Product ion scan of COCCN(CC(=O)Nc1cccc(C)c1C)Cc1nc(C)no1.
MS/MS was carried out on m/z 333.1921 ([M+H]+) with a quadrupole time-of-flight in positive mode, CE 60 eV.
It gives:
mass/charge,intensity,assignment
69.0447,8,C3H5N2+
77.0387,5,C6H5+
79.0540,7,
85.0519,2,
88.0759,5,C4H10NO+
91.0546,7,C7H7+
100.0759,4,C5H10NO+
103.0545,5,C8H7+
105.0703,24,C8H9+
107.0857,7,C8H11+
118.0659,3,C8H8N+
119.0732,8,C8H9N+
134.0969,100,C9H12N+
147.0684,2,C7H7N4+
Ion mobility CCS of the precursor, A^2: 179.5
